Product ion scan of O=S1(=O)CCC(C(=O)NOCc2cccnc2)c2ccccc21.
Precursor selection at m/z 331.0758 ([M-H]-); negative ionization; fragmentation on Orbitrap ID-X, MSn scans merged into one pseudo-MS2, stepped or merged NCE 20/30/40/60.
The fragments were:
strong (>30%): 181.0328 [C9H9O2S-] 158.0610 [C10H8NO-] 141.0015 [C6H5O2S-] 117.0709 [C9H9-] 63.9623 [O2S-] 41.9981 [CNO-]
medium (5-30%): 331.0773 222.0235 [C10H8NO3S-]
